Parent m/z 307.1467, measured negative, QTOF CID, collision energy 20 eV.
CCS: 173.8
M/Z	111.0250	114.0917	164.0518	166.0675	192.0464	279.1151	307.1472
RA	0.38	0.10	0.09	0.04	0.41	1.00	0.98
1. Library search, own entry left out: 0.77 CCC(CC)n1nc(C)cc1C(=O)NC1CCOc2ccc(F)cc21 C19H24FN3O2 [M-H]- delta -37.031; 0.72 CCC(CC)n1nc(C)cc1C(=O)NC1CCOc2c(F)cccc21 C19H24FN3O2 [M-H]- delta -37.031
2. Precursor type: [M-H]-
3. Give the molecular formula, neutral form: C16H21FN2O3
4. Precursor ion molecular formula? C16H20FN2O3-
5. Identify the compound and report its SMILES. CC1CN(C(=O)NC2CCOc3ccc(F)cc32)C(C)CO1
